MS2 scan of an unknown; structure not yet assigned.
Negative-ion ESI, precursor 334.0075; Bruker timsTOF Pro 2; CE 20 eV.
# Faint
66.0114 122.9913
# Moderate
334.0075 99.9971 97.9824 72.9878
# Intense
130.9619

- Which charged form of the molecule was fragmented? [M-H]-
- What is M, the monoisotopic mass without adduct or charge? 335.0147
- Assign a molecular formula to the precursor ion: C12H8N5O3S2-
- What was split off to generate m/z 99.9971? C10H6N2O3S
- Proposed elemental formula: C12H9N5O3S2
- Degree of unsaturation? 11
- Structure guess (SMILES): Nc1nnc(SCc2nc(-c3ccc4c(c3)OCO4)no2)s1
